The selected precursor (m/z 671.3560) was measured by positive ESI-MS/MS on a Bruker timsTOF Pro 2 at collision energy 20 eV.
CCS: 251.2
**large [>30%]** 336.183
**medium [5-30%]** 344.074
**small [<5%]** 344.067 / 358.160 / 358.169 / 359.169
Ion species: [2M+H]+. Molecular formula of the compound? C19H21N5O. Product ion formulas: 336.183 C19H22N5O+.
